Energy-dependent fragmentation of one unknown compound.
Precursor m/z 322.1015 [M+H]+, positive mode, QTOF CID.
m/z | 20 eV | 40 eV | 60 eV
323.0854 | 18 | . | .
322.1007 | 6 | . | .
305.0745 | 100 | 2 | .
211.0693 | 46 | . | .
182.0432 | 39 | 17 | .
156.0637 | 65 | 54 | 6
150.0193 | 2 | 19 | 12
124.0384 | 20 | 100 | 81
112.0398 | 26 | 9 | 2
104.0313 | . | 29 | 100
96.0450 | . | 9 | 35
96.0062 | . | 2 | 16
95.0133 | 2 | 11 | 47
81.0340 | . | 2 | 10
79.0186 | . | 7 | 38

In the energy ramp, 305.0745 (C12H12F3N2O4+) starts as the base peak and 104.0313 (C4H4F2N+) ends as it.
formula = C12H14F3N3O4
smiles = COC1(C(F)(F)F)CN(C(=O)NCc2ccc(C(N)=O)o2)C1
